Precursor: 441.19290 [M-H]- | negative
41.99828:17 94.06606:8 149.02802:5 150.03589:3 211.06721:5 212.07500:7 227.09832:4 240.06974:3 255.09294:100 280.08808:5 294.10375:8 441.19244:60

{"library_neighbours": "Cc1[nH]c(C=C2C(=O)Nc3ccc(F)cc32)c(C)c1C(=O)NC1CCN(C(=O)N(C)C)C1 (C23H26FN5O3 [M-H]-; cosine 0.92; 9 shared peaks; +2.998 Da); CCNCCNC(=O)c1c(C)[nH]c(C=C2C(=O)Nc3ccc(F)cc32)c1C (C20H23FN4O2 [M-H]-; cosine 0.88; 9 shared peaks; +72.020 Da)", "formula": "C23H27FN4O4", "fragments": "227.09832 C14H12FN2-, 212.07500 C13H9FN2-, 211.06721 C13H8FN2-, 94.06606 C6H8N-, 41.99828 CNO-", "smiles": "Cc1[nH]c(C=C2C(=O)Nc3ccc(F)cc32)c(C)c1C(=O)NCC(O)CN1CCOCC1", "instrument": "Orbitrap ID-X, MSn scans merged into one pseudo-MS2", "collision_energy": "NCE 20/40/45/60 merged"}
